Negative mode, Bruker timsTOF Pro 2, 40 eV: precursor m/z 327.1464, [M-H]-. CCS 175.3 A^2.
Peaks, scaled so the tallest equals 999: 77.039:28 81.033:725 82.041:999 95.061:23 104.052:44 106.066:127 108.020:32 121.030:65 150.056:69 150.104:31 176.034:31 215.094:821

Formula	C17H20N4O3
Smiles	CC(C1CC1)n1cc(NC(=O)NCc2ccc(C(=O)O)cc2)cn1
